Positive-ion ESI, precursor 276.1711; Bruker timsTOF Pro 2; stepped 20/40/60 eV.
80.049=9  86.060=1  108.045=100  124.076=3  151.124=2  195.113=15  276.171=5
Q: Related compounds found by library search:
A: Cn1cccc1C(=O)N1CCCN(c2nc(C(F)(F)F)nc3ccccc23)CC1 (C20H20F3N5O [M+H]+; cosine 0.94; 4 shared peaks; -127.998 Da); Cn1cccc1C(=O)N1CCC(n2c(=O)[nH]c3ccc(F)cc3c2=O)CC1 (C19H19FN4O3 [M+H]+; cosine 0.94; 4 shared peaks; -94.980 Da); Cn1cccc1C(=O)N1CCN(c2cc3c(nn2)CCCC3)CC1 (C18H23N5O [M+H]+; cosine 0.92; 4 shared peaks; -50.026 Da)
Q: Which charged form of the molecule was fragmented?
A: [M+H]+
Q: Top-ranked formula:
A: C15H21N3O2
Q: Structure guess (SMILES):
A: Cn1cccc1C(=O)N1CCC(N2CCCC2=O)CC1
Q: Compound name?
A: 1-[1-(1-methyl-1H-pyrrole-2-carbonyl)piperidin-4-yl]pyrrolidin-2-one
